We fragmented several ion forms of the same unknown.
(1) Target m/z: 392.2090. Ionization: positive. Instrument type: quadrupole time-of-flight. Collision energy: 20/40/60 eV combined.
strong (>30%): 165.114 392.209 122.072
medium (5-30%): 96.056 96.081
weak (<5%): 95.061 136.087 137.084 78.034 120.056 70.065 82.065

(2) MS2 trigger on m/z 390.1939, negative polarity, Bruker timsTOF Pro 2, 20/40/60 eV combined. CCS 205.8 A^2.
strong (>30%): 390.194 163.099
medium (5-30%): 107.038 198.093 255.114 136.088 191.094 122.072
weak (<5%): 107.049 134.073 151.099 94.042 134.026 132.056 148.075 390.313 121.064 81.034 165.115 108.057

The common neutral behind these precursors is 391.2017 from 392.2090 as [M+H]+, 391.2012 from 390.1939 as [M-H]-.
Which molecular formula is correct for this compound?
C22H25N5O2
Peak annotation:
from the [M-H]- precursor, 255.114 C15H15N2O2-, 198.093 C13H12NO-, 163.099 C8H11N4-, 136.088 C7H10N3-, 107.038 C4H3N4-
Deduced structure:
c1ccc(Oc2ccc(NC(=O)CN3CCCC(c4nnc[nH]4)C3)cc2)cc1C
